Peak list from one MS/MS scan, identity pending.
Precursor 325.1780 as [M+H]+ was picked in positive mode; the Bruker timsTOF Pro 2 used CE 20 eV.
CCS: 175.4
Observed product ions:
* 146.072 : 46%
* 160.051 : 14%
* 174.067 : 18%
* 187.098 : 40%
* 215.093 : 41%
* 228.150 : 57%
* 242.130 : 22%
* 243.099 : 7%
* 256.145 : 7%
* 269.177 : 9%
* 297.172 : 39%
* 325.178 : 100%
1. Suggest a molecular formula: C17H20N6O
2. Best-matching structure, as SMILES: O=C(Cn1ccnn1)Nc1nc2ccccc2n1C1CCCCC1
